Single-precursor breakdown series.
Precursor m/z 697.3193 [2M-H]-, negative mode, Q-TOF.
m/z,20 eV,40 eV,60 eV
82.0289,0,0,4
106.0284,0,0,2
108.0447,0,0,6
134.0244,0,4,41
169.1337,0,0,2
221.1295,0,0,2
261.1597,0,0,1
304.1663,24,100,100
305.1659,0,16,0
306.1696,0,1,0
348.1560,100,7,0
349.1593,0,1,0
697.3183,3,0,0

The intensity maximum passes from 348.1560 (C17H22N3O5-) at low energy to 304.1663 (C16H22N3O3-) at high energy.
Proposed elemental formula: C17H23N3O5
Structure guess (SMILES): CCCN1CCN(C(=O)c2cccn(CC(=O)O)c2=O)C(C)(C)C1=O
